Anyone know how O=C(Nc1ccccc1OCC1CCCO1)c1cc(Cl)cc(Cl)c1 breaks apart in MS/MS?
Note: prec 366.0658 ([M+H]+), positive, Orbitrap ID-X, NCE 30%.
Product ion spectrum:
Mz <- c(43.0177, 57.0332, 57.0696, 67.0539, 85.0645, 172.9556, 282.0092)
rel_int <- c(33, 2, 26, 46, 100, 50, 8)
assignment <- c("C2H3O+", "C3H5O+", "C4H9+", "C5H7+", "C5H9O+", "C7H3Cl2O+", "C13H10Cl2NO2+")
